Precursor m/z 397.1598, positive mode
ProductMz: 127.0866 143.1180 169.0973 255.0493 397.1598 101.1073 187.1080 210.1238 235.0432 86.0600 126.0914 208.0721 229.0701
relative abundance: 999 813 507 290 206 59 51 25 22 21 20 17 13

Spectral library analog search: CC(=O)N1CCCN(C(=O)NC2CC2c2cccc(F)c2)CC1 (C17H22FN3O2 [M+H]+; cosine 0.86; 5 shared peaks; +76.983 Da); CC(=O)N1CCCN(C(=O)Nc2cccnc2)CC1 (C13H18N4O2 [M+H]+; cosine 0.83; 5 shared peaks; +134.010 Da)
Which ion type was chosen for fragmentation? [M+H]+
Which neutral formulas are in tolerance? C17H19F3N6O2 (+0.9 ppm), C21H27Cl2FN2 (-2.5 ppm), C18H27ClF2O5 (+2.6 ppm), C16H29ClF4O2S (+3.1 ppm), C16H23F3N2O6 (+4.3 ppm); 67 CHNOPSFCl formulas within 5 ppm
Anyone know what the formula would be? C17H19F3N6O2
Deduced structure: CC(=O)N1CCN(C(=O)Nc2ccn(-c3ncccc3C(F)(F)F)n2)C(C)C1
So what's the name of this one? 4-acetyl-2-methyl-N-{1-[3-(trifluoromethyl)pyridin-2-yl]-1H-pyrazol-3-yl}piperazine-1-carboxamide
Instrument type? Orbitrap ID-X
Which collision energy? NCE 20%
